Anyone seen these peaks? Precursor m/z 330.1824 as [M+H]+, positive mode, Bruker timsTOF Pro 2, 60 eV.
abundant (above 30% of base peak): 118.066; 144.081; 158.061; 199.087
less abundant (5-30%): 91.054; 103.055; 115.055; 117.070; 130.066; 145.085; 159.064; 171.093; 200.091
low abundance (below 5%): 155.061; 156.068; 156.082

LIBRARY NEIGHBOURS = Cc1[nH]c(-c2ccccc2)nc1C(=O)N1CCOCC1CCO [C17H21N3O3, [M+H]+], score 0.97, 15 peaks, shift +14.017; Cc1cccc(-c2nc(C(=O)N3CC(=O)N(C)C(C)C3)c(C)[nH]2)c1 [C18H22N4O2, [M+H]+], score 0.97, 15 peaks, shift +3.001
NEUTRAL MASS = 329.1739
CANDIDATE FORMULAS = C15H24FN3O4 (+0.1 ppm), C9H25FN7O3P (+3.3 ppm), C18H23N3O3 (+3.6 ppm), C11H20FN9O2 (+8.3 ppm); 34 CHNOPSFCl formulas within 10 ppm
FORMULA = C18H23N3O3
FRAGMENTS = 199.087 C12H11N2O+, 171.093 C11H11N2+, 91.054 C7H7+
SMILES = [nH]1c(-c2cccc(C)c2)nc(C(=O)N2CC(OC)CC2CO)c1C
NAME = [(2S,4R)-4-methoxy-1-[5-methyl-2-(3-methylphenyl)-1H-imidazole-4-carbonyl]pyrrolidin-2-yl]methanol
